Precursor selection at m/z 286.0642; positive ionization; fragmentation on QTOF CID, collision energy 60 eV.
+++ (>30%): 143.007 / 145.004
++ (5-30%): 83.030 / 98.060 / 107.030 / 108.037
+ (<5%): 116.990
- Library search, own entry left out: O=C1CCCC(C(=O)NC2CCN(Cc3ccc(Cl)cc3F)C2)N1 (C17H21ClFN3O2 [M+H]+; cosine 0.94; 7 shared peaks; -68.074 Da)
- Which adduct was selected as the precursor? [M+H]+
- Formula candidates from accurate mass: C13H13ClFNO3 (+0.4 ppm), C12H13FNO4P (+1.1 ppm), C9H11F4N3OS (+3.6 ppm), C13H16ClNO2S (-7.4 ppm); 42 CHNOPSFCl formulas within 10 ppm
- What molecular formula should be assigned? C13H13ClFNO3
- What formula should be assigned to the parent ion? C13H14ClFNO3+
- Predicted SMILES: c1(F)ccc(CC(=O)NC2CC(C(=O)O)C2)c(Cl)c1
